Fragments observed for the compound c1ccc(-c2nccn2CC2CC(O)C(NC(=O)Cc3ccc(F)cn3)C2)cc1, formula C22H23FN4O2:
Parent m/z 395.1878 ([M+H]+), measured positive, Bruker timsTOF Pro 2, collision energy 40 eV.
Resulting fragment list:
                     MZ  Relative intensity (%)              Annotation
                 77.039                     2.7
                 79.055                     8.1
                 96.082                    37.4                 C6H10N+
                 97.066                    10.0                  C6H9O+
                110.041                    52.0                 C6H5FN+
                114.092                    14.0                C6H12NO+
                137.052                    92.7                C7H6FN2+
                138.036                    25.9                C7H5FNO+
                145.077                   100.0
                155.063                     9.1               C7H8FN2O+
                233.110                     5.0             C13H14FN2O+
                251.120                    14.7            C13H16FN2O2+
                258.160                     2.4              C15H20N3O+
                284.140                    29.4             C16H18N3O2+
                395.189                    14.6            C22H24FN4O2+
